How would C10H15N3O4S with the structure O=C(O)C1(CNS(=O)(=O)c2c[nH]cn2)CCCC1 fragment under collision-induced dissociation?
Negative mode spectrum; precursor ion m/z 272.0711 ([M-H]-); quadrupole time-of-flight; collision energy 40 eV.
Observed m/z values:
strong (>30%): 77.966 [NO2S-] 146.003 [C3H4N3O2S-]
medium (5-30%): 67.031 [C3H3N2-] 107.976 129.983 [C3H2N2O2S-] 204.036
weak (<5%): 79.958 [O3S-] 82.017 204.029
CCS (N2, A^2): 155.4
